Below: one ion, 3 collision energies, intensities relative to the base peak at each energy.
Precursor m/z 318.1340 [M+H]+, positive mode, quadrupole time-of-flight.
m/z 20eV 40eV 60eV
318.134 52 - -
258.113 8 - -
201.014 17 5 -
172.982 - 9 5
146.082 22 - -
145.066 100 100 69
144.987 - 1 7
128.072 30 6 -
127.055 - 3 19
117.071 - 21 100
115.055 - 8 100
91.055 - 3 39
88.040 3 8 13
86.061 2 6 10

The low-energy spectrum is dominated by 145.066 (C10H9O+), the high-energy spectrum by 117.071 (C9H9+).
fragments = 146.082 C6H12NO3+, 145.066 C10H9O+, 128.072 C6H10NO2+, 127.055 C10H7+, 117.071 C9H9+, 115.055 C9H7+, 91.055 C7H7+, 88.040 C3H6NO2+
formula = C17H19NO5
smiles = CC(C(=O)N1CCOC(CC(=O)O)C1)c1cc2ccccc2o1
name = 2-{4-[2-(1-benzofuran-2-yl)propanoyl]morpholin-2-yl}acetic acid
